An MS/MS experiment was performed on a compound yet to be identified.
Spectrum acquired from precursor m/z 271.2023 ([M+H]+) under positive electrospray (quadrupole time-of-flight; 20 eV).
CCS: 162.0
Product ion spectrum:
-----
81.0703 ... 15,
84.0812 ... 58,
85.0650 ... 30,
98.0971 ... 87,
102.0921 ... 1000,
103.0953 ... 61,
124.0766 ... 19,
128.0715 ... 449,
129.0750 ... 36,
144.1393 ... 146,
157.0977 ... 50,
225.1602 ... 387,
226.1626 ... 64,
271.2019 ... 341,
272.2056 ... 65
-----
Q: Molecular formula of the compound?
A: C14H26N2O3
Q: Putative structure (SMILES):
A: OCC1CCCN1C(=O)NCCC1CC(OCC)C1
